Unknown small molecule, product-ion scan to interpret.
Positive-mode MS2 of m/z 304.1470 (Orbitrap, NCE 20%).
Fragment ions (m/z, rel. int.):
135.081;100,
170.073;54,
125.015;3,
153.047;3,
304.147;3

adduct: [M+H]+
neutral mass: 303.1390
formula: C18H22ClNO
rdbe: 8
smiles: COc1cccc(C(C)NCCCc2ccccc2Cl)c1
name: Tecalcet
